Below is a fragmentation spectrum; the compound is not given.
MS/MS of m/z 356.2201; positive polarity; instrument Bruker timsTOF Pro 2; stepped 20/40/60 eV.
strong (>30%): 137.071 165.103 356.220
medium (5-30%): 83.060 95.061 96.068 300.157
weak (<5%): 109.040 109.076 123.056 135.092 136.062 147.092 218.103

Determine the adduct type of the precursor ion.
[M+H]+
Write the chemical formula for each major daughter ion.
165.103 C9H13N2O+; 137.071 C7H9N2O+; 96.068 C5H8N2+; 95.061 C5H7N2+; 83.060 C4H7N2+
Neutral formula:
C18H25N7O
Double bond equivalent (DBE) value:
10
Substructures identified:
aniline nitrogen, imidazole, pyrazole, pyrimidine
Structure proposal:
Cn1ccnc1C1OCCCC1Nc1ncnc2c1cnn2C(C)(C)C
